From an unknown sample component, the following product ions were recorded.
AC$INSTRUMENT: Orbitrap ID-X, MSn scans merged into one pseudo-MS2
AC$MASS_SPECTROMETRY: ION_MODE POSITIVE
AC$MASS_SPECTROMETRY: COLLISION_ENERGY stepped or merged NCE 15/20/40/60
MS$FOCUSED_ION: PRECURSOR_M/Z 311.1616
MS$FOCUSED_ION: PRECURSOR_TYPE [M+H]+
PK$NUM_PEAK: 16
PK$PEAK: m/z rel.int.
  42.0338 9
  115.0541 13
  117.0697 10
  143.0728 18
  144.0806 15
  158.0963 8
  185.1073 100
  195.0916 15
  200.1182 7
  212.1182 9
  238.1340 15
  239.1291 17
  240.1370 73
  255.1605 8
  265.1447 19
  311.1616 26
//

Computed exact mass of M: 310.1542. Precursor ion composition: C16H19N6O+. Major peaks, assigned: 212.1182 C13H14N3+; 185.1073 C12H13N2+; 42.0338 C2H4N+. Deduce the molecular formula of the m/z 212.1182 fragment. C13H14N3+. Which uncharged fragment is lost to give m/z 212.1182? C3H5N3O. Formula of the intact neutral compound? C16H18N6O. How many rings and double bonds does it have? 11. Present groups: amide; benzene ring; pyrazole. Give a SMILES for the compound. Cn1cc(-c2ccc(CCNC(=O)c3cn(C)nn3)cc2)cn1.
